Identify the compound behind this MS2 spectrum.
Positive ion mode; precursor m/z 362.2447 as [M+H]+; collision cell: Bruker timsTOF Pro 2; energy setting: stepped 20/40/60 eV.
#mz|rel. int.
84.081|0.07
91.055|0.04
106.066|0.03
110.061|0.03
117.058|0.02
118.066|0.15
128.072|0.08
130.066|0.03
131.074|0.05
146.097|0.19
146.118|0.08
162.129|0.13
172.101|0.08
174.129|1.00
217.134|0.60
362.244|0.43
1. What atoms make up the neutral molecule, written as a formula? C20H31N3O3
2. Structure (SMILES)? O=C(NCc1ccccc1N1CCCCC1)N1CCCC(OCCO)C1
